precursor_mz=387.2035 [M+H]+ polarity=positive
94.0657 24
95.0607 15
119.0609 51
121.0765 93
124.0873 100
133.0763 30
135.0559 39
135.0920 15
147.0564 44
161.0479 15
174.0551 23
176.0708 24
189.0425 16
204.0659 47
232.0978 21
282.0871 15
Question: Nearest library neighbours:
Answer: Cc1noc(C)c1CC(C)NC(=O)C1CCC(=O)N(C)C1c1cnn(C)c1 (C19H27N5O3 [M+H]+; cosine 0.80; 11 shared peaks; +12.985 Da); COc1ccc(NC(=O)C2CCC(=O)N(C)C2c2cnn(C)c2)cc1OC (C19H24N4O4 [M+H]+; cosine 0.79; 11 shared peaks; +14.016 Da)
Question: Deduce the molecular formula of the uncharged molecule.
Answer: C20H26N4O4
Question: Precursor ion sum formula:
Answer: C20H27N4O4+
Question: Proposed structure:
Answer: CCOc1ccc(NC(=O)C2CCC(=O)N(C)C2c2cnn(C)c2)cc1OC
Question: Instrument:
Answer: Bruker timsTOF Pro 2
Question: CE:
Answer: 60 eV
Question: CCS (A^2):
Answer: 197.5
